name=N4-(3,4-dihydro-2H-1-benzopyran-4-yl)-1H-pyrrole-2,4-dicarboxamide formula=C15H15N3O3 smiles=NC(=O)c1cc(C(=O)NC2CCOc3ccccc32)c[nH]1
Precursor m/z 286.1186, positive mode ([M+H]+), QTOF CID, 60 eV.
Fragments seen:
[105.0698, 100]
[103.0541, 87]
[77.0398, 51]
[133.0667, 47]
[79.0549, 42]
[128.0649, 40]
Collision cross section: 247.2
